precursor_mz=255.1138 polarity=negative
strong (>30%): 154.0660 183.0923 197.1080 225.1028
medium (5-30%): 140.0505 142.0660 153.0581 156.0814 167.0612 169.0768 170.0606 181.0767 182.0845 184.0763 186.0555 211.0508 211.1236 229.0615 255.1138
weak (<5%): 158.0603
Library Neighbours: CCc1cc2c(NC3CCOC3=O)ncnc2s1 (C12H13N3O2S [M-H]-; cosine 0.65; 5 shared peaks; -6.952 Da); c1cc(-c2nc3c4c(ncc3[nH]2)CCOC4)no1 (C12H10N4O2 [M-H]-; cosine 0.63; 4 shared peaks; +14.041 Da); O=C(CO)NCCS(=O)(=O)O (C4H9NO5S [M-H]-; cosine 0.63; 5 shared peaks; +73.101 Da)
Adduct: [M-H]-
Neutral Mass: 256.1212
Candidate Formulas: C15H16N2O2 (-0.4 ppm), C12H20ClF3 (+2.0 ppm), C8H16N8S (-3.1 ppm), C10H19F3N2S (-4.0 ppm), C12H17FN2O3 (-4.9 ppm); 11 CHNOPSFCl formulas within 5 ppm
Formula: C15H16N2O2
Precursor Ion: C15H15N2O2-
Fragments: 225.1028 C14H13N2O-, 211.1236 C14H15N2-, 197.1080 C13H13N2-, 183.0923 C12H11N2-, 167.0612 C11H7N2-, 154.0660 C11H8N-, 153.0581 C11H7N-, 140.0505 C10H6N-
Rdbe: 9
Smiles: CCN1CCc2nc3ccccc3c(C(=O)O)c2C1
Instrument: Orbitrap ID-X, MSn scans merged into one pseudo-MS2
Collision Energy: NCE 20/30/40/60 merged
